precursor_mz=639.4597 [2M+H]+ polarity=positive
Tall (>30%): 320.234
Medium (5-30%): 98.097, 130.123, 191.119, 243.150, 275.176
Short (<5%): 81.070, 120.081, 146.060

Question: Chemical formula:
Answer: C18H29N3O2
Question: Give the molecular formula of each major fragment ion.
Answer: 320.234 C18H30N3O2+; 275.176 C16H23N2O2+; 243.150 C15H19N2O+; 191.119 C11H15N2O+; 130.123 C7H16NO+; 120.081 C8H10N+; 98.097 C6H12N+
Question: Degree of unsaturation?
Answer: 6
Question: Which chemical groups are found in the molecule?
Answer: methoxy; tertiary amine; urea; benzene ring
Question: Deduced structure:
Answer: COC1CCCCC1NC(=O)NCc1ccc(CN(C)C)cc1
Question: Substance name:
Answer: 1-({4-[(dimethylamino)methyl]phenyl}methyl)-3-(2-methoxycyclohexyl)urea
Question: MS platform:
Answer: Bruker timsTOF Pro 2
Question: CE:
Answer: stepped 20/40/60 eV
Question: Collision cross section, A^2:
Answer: 257.4
